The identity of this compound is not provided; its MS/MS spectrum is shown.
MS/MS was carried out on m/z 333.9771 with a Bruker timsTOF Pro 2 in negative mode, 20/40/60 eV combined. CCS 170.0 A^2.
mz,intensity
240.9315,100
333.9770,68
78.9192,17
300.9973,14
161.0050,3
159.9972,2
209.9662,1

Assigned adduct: [M-H]-. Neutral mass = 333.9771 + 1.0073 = 334.9844 Da.
The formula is C12H10BrN5S (+1.0 ppm, RDBE 10).
Main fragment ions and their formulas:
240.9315 C7H4BrN3S-, loss of C5H5N2
78.9192 Br-, loss of C12H9N5S; bromide
Candidate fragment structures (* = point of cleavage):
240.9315 *Sc1nc2cc(Br)c(C)nc2[nH]1
Solution: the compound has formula C12H10BrN5S and SMILES Cc1nc2[nH]c(SCc3ncccn3)nc2cc1Br.
